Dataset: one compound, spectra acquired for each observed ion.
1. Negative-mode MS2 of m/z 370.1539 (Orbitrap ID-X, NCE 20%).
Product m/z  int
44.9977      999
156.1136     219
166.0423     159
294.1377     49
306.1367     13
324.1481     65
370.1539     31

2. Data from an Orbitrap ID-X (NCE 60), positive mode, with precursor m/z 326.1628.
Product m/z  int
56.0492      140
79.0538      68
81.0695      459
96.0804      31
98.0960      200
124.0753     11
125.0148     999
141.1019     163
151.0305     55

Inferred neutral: 325.1557 from 370.1539 as [M+HCOO]-, 325.1555 from 326.1628 as [M+H]+
Formula: C16H24ClN3O2
Fragments: from the [M+HCOO]- precursor, 324.1481 C16H23ClN3O2-; 294.1377 C15H21ClN3O-; 166.0423 C9H9ClN-; 156.1136 C7H14N3O-
Smiles: NC1CCCC1CNC(=O)NCC(CO)c1ccc(Cl)cc1
